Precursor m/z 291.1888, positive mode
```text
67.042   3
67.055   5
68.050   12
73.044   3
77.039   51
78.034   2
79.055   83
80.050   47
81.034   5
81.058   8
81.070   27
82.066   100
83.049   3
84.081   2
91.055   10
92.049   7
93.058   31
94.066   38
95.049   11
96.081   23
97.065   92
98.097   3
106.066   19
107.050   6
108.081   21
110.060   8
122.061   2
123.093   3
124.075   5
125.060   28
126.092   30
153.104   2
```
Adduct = [M+H]+
Formula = C14H24F2N2O2
Fragments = 97.065 C6H9O+; 82.066 C5H8N+; 77.039 C6H5+
Smiles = CC(F)(F)C(C)(C)CNC(=O)C12CNCC1CCOC2
Instrument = Bruker timsTOF Pro 2
Collision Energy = 60 eV
Ccs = 167.4
